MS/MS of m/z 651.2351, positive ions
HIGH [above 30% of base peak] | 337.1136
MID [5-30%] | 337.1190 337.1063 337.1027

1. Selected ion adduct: [2M+Na]+
2. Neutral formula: C15H17F3N2O2
3. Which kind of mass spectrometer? Bruker timsTOF Pro 2
4. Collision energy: 20 eV
5. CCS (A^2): 233.3
